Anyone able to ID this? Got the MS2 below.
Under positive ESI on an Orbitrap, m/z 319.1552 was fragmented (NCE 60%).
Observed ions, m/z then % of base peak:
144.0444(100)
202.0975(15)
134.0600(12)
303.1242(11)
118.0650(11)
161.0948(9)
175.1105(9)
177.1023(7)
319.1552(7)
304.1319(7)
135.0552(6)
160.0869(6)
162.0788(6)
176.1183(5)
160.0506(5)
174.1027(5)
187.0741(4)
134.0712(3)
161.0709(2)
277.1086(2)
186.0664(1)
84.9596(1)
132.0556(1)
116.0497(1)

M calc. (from [M+H]+): 319.1552 - 1.0073 = 318.1479 Da
Only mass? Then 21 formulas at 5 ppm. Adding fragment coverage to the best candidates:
C19H18N4O -0.4 ppm, 99%
C11H20ClFN8 -1.3 ppm, 79%
C16H19FN4O2 -4.0 ppm, 91%
C19H18N4O (-0.4 ppm, RDBE 13) gives the best fit to the product ions.
Assigned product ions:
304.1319 C18H16N4O+, loss of a methyl radical (CH3)
303.1242 C18H15N4O+, loss of CH4
202.0975 C11H12N3O+, loss of C8H7N
175.1105 C10H13N3+, loss of C9H6NO
161.0948 C9H11N3+, loss of C10H8NO
144.0444 C9H6NO+, loss of C10H13N3
118.0650 C8H8N+, loss of C11H11N3O
Here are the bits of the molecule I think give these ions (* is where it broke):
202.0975 *C(=O)Nc1ccc2nc(C(C)C)[nH]c2c1
175.1105 *Nc1ccc2nc(C(C)C)[nH]c2c1
144.0444 *C(=O)c1cccc2[nH]ccc12
118.0650 *c1cccc2[nH]ccc12
The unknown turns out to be EiM08-38465; its formula is C19H18N4O and its SMILES is CC(C)c1nc2ccc(NC(=O)c3cccc4[nH]ccc34)cc2[nH]1.
